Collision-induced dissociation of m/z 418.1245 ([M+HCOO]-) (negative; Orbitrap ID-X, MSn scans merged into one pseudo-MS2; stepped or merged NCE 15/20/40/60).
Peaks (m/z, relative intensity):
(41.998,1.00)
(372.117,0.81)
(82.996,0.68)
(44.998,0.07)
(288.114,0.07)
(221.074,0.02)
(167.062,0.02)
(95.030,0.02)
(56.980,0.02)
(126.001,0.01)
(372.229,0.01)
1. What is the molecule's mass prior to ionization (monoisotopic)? 373.1260
2. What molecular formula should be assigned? C19H20FN3O2S
3. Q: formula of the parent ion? C20H21FN3O4S-
4. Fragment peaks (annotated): 372.117 C19H19FN3O2S-; 82.996 C4H3S-; 41.998 CNO-
5. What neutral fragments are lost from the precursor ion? CH2O2 (formic acid from the adduct) to 372.117
6. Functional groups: amide, urea, benzene ring, piperidine, pyrrolidine, thiophene, aryl fluoride
7. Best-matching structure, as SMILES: O=C(NC1CC2CC1N(C(=O)NCc1cccc(F)c1)C2)c1cccs1
8. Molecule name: N-[(3-FLUOROPHENYL)METHYL]-6-(THIOPHENE-2-AMIDO)-2-AZABICYCLO[2.2.1]HEPTANE-2-CARBOXAMIDE
